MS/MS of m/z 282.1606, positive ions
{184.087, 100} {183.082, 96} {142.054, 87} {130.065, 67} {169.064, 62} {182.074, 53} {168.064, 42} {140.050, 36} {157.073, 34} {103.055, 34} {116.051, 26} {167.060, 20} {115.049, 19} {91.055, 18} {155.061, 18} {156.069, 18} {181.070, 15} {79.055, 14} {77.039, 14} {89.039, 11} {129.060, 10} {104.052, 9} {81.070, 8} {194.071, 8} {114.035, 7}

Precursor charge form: [M+H]+
Q: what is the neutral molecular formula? C17H19N3O
Note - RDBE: 10
Identify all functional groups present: alcohol; nitrile; benzene ring; pyridine
Suggested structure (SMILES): Cc1ccc2ncc(C#N)c(NC3CC(O)C3(C)C)c2c1
Title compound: 4-[(3-hydroxy-2,2-dimethylcyclobutyl)amino]-6-methylquinoline-3-carbonitrile
MS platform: Bruker timsTOF Pro 2
CE: 60 eV
CCS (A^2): 170.2
